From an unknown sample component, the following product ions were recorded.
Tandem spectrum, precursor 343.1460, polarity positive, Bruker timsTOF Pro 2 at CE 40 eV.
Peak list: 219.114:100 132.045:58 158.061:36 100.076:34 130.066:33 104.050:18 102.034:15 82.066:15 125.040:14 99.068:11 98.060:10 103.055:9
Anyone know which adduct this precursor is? [M+H]+
Molecular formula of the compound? C19H19FN2O3
Structure, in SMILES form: N#Cc1ccc(OCC(O)CN2CCOc3c(F)cccc3C2)cc1
